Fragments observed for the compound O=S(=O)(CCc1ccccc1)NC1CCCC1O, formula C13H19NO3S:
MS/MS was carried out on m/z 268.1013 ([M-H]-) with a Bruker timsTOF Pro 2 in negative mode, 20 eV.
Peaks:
strong (>30%): 164.0389 [C5H10NO3S-] 146.0282 [C5H8NO2S-] 100.0770 [C5H10NO-]
medium (5-30%): 98.0614 [C5H8NO-]
weak (<5%): 64.9705 [HO2S-]
